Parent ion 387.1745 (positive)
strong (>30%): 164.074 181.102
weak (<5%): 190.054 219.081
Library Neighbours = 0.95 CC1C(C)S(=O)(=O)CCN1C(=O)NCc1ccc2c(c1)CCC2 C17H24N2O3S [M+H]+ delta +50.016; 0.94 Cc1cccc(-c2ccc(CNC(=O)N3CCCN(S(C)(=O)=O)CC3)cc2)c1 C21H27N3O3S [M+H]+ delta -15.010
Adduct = [M+H]+
Neutral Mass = 386.1664
Candidate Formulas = C19H20F2N6O (+1.4 ppm), C21H26N2O3S (+2.1 ppm), C19H28FO5P (+3.6 ppm); 100 CHNOPSFCl formulas within 10 ppm
Formula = C21H26N2O3S
Fragments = 181.102 C14H13+; 164.074 C6H14NO2S+
Smiles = Cc1cc(CNC(=O)N2CCS(=O)(=O)CC(C)C2)ccc1-c1ccccc1
Instrument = Bruker timsTOF Pro 2
Collision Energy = 20 eV
Ccs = 284.1
